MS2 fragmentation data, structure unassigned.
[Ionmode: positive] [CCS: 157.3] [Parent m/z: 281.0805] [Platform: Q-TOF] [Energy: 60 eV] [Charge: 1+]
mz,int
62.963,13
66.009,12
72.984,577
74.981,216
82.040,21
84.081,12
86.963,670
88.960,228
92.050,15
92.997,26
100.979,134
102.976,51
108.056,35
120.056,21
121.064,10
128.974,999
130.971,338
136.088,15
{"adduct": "[M+H]+", "formula": "C12H13ClN4O2", "smiles": "O=C(c1ccoc1Cl)N1CCCCC1c1nc[nH]n1", "name": "1-(2-chlorofuran-3-carbonyl)-2-(1H-1,2,4-triazol-3-yl)piperidine"}
